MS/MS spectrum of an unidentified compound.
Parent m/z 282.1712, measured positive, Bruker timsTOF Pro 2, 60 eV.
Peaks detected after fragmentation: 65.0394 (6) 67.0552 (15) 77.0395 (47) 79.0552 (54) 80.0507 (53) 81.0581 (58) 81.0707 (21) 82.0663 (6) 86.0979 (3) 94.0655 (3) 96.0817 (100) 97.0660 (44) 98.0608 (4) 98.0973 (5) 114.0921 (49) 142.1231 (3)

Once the [M+H]+ adduct is accounted for, M = 282.1712 - 1.0073 = 281.1639 Da.
14 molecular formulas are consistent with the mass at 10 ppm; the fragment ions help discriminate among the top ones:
C15H23NO4 +4.3 ppm, 100%
C13H20FN5O -4.5 ppm, 100%
C10H21F2N5O2 -8.6 ppm, 99%
Equal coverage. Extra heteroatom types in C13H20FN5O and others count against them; C15H23NO4 stands (+4.3 ppm, RDBE 5).
Annotated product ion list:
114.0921 C6H12NO+, loss of C9H12O3
97.0660 C6H9O+, loss of C9H15NO3
96.0817 C6H10N+, loss of C9H14O4
81.0581 C5H7N+, loss of C10H17O4
80.0507 C5H6N+, loss of C10H18O4
79.0552 C6H7+, loss of C9H17NO4
77.0395 C6H5+, loss of C9H19NO4
Structural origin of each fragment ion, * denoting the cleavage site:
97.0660 *C(=O)C1CC=CC1
Compound: CCOC1CC(NC(=O)C2CC=CC2)(C(=O)O)C1(C)C; Formula: C15H23NO4
